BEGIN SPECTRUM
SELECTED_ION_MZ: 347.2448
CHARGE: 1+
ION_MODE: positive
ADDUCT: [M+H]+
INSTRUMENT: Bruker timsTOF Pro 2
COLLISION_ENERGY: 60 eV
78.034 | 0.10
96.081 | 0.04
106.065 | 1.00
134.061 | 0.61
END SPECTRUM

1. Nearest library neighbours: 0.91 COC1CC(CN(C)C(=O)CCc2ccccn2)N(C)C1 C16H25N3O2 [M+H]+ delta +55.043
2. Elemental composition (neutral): C19H30N4O2
3. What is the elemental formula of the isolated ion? C19H31N4O2+
4. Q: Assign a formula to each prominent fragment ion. 134.061 C8H8NO+; 106.065 C7H8N+; 78.034 C5H4N+
5. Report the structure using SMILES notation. CCN(CC)C(=O)CN1CCC(NC(=O)CCc2ccccn2)CC1
